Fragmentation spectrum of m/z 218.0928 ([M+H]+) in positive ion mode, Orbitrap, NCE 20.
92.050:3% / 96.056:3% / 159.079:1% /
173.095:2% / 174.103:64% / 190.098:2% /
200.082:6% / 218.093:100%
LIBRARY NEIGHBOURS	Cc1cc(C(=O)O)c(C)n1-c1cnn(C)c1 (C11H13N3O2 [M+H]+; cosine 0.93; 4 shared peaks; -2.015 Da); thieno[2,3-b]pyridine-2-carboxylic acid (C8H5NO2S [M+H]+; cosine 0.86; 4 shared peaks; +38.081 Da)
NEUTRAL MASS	217.0851
FORMULA	C11H11N3O2
FRAGMENTS	200.082 C11H10N3O+, 174.103 C10H12N3+
SMILES	Cn1ccc(Nc2ccc(C(=O)O)cc2)n1
